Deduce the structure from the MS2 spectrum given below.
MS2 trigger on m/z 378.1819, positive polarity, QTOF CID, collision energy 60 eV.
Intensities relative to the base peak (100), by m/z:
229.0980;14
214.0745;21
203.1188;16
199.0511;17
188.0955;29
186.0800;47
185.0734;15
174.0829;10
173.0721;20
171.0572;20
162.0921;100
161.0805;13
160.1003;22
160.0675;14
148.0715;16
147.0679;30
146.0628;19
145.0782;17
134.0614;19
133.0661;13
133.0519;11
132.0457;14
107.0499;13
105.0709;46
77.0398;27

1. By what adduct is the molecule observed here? [M+H]+
2. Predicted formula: C22H23N3O3
3. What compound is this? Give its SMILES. CCc1c(C(=O)NC2CCOc3ccccc32)cnn1-c1ccc(OC)cc1
